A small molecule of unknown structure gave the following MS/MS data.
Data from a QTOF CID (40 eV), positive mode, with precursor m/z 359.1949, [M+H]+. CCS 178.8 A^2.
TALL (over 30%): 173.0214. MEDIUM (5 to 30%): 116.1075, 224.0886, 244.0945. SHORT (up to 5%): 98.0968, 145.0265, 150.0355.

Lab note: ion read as [M+H]+, so M = 359.1949 - 1.0073 = 358.1876 Da.
Elemental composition C18H25F3N2O2 (+2.3 ppm, RDBE 6), picked from 54 formulas within 10 ppm.
Top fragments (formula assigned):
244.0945 C12H13F3NO+, loss of C6H13NO
224.0886 C12H12F2NO+, loss of C6H14FNO
173.0214 C8H4F3O+, loss of C10H22N2O
116.1075 C6H14NO+, loss of C12H12F3NO
98.0968 C6H12N+, loss of C12H14F3NO2
Pieces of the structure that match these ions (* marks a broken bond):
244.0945 *C(C)(C)CNC(=O)c1ccccc1C(F)(F)F
173.0214 *C(=O)c1ccccc1C(F)(F)F
116.1075 *N1CC(C)OC(C)C1
Correct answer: CC1CN(C(C)(C)CNC(=O)c2ccccc2C(F)(F)F)CC(C)O1 with formula C18H25F3N2O2
